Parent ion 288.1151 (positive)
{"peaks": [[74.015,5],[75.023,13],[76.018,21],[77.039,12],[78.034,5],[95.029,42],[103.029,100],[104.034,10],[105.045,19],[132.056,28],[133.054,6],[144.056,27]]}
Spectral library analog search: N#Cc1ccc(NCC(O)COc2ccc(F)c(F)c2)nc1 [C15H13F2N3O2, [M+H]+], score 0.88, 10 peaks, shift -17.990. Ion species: [M+H]+. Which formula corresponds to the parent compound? C15H14FN3O2. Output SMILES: N#Cc1ccc(NCC(O)COc2ccc(F)cc2)nc1. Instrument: Bruker timsTOF Pro 2. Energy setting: 60 eV. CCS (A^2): 171.7.
